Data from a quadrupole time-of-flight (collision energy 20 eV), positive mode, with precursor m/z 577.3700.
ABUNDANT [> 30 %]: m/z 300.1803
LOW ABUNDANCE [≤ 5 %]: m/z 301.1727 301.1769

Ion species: [2M+Na]+
What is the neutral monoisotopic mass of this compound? 277.1903
MolecularFormula: C14H23N5O
Annotated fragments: 300.1803 C14H23N5NaO+
